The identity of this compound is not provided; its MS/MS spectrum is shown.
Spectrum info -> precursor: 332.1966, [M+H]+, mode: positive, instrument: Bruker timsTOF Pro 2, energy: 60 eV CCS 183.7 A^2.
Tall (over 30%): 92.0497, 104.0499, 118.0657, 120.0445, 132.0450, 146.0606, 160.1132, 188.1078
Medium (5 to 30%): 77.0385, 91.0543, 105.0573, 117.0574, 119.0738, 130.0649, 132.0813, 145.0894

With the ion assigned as [M+H]+, the free molecule has mass 332.1966 - 1.0073 = 331.1893.
Accurate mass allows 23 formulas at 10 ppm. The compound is C18H25N3O3 (-0.8 ppm, 8 rings plus double bonds).
Main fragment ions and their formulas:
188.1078 C12H14NO+, loss of C6H12N2O2
160.1132 C11H14N+, loss of C7H12N2O3
146.0606 C9H8NO+, loss of C9H18N2O2
132.0450 C8H6NO+, loss of C10H20N2O2
120.0445 C7H6NO+, loss of C11H20N2O2
118.0657 C8H8N+, loss of C10H18N2O3
105.0573 C7H7N+, loss of C11H19N2O3
104.0499 C7H6N+, loss of C11H20N2O3
92.0497 C6H6N+, loss of C12H20N2O3
Q: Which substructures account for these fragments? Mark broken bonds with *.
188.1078 *C(=O)c1ccc(N2CCCCC2)cc1
160.1132 *c1ccc(N2CCCCC2)cc1
ID: COC1CC(C(N)=O)N(C(=O)c2ccc(N3CCCCC3)cc2)C1  FORMULA: C18H25N3O3
Exact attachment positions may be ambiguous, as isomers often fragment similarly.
